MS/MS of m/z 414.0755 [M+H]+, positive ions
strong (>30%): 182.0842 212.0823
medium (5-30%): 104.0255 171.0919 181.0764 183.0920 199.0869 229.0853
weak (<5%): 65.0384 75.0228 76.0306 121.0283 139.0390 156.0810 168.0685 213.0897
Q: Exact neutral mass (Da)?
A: 413.0682
Q: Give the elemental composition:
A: C19H15N3O6S
Q: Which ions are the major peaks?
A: 212.0823 C12H10N3O+, 199.0869 C12H11N2O+, 183.0920 C12H11N2+
Q: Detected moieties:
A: carboxylic acid; aniline nitrogen; nitro; sulfonamide; benzene ring; pyridine
Q: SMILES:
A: Cc1cc([N+](=O)[O-])c(NS(=O)(=O)c2cccc(C(=O)O)c2)cc1-c1cccnc1
Q: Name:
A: Alofanib
Q: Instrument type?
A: Orbitrap ID-X
Q: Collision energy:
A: NCE 60%
